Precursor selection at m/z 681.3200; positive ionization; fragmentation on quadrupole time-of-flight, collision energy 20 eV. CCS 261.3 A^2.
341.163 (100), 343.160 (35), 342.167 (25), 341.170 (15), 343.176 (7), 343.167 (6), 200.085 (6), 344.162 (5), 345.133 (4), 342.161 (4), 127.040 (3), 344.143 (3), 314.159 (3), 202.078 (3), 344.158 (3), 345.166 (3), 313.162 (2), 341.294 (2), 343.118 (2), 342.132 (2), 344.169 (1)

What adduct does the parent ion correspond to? [2M+H]+
Proposed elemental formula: C17H25ClN2O3
Product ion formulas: 341.163 C17H26ClN2O3+; 200.085 C10H15ClNO+
Common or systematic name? 3-[2-(5-chloro-2-ethoxyphenyl)ethyl]-1-(4-hydroxycyclohexyl)urea
Give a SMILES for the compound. C(C)Oc1ccc(Cl)cc1CCNC(=O)NC1CCC(O)CC1
